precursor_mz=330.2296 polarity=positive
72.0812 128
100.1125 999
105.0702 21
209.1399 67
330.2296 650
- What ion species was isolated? [M+H]+
- Possible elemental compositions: C10H29ClFN9 (+1.4 ppm), C18H27N5O (+2.3 ppm), C17H32ClN3O (-3.2 ppm), C18H35NS2 (+3.7 ppm), C13H27F4N5 (+6.3 ppm); 10 CHNOPSFCl formulas within 10 ppm
- Anyone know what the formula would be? C18H27N5O
- Major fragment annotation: 209.1399 C10H17N4O+; 100.1125 C6H14N+; 72.0812 C4H10N+
- The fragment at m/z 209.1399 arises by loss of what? C8H11N
- Canonical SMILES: CCN(CC)CCn1cc(NC(=O)NCc2ccc(C)cc2)cn1
- MS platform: Bruker timsTOF Pro 2
- Which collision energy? stepped 20/40/60 eV
- Collision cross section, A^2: 191.7
